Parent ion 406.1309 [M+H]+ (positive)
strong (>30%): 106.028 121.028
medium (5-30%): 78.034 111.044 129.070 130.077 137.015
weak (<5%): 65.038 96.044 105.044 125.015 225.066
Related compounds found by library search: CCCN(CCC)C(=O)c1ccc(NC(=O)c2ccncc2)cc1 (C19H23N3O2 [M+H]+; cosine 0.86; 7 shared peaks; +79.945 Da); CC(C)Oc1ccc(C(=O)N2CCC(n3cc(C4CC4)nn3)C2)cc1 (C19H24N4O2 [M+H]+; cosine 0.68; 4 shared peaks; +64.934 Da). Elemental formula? C23H20ClN3O2. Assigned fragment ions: 137.015 C8H6Cl+; 130.077 C10H10+; 129.070 C10H9+; 106.028 C6H4NO+; 78.034 C5H4N+. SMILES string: O=C(NCC1(c2ccc(Cl)cc2)CC1)c1ccc(NC(=O)c2ccncc2)cc1. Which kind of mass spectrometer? Orbitrap ID-X. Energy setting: NCE 60.
